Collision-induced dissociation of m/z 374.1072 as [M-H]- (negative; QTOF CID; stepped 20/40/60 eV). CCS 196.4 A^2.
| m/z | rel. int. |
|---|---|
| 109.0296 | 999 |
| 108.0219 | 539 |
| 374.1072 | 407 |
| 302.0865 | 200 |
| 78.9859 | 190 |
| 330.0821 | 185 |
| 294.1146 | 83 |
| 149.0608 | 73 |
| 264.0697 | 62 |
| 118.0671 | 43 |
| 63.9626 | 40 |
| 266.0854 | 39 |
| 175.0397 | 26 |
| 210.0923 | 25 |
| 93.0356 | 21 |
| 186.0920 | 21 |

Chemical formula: C19H21NO5S. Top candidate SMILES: CC1Oc2ccccc2OC1C(=O)NCc1ccc(CS(C)(=O)=O)cc1.
